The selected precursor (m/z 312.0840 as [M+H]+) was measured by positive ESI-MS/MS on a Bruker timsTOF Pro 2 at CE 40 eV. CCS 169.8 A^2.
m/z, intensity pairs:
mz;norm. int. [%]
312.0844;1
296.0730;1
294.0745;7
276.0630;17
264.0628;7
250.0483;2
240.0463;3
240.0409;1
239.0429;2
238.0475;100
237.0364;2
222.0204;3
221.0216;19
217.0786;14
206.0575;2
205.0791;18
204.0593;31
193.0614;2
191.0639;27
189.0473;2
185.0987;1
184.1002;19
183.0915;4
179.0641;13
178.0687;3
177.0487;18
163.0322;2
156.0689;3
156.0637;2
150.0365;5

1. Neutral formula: C13H17N3O2S2
2. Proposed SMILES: Nc1nc(SCC(O)CO)nc2sc3c(c12)CCCC3
